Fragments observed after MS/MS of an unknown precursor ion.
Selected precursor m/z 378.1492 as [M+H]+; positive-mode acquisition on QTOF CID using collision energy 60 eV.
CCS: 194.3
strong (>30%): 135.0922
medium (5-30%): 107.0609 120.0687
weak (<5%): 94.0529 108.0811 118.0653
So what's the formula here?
C18H23N3O4S
Suggested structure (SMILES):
CN(Cc1cn2c(n1)CCCC2)S(=O)(=O)c1ccc2c(c1)OCCCO2
Chemical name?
N-({5H,6H,7H,8H-imidazo[1,2-a]pyridin-2-yl}methyl)-N-methyl-3,4-dihydro-2H-1,5-benzodioxepine-7-sulfonamide
